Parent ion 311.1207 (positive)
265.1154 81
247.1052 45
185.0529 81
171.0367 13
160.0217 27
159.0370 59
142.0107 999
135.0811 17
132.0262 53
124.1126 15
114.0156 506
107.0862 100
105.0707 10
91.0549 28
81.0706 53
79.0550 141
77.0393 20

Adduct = [M+H]+
Candidate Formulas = C15H16F2N2O3 (+1.7 ppm), C9H18N4O8 (+3.1 ppm), C14H21ClF2O3 (-4.2 ppm); 45 CHNOPSFCl formulas within 10 ppm
Formula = C15H16F2N2O3
Precursor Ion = C15H17F2N2O3+
Fragments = 185.0529 C8H7F2N2O+, 142.0107 C6H2F2NO+, 114.0156 C5H2F2N+
Rdbe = 8
Groups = carboxylic acid; amide; pyridine; pyrrolidine; aryl fluoride
Smiles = C(=O)(c1ncc(F)cc1F)N1C(C(=O)O)CC2CCCCC21
Instrument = Bruker timsTOF Pro 2
Collision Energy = 40 eV
Ccs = 161.7
